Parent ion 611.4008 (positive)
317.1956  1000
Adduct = [2M+Na]+
Formula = C15H26N4O2
Fragments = 317.1956 C15H26N4NaO2+
Instrument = Bruker timsTOF Pro 2
Collision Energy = 20 eV
Ccs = 255.2
